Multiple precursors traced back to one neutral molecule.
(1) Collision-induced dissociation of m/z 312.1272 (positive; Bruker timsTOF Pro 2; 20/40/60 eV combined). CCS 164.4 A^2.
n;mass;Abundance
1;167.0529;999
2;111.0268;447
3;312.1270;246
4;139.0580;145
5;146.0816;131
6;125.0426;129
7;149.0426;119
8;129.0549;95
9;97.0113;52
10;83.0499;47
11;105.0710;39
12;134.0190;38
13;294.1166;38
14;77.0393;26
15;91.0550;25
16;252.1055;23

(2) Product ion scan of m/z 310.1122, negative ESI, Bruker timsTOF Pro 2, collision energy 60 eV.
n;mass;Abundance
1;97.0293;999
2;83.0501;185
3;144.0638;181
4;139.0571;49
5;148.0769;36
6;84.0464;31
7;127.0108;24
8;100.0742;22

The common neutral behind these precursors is 311.1199 from 312.1272 as [M+H]+, 311.1195 from 310.1122 as [M-H]-.
formula: C15H21NO4S
fragments: from the [M+H]+ precursor, 167.0529 C9H11OS+, 146.0816 C6H12NO3+, 139.0580 C8H11S+, 125.0426 C7H9S+, 111.0268 C6H7S+
smiles: Cc1ccc(CCCC(=O)NC2(CC(=O)O)CCOC2)s1
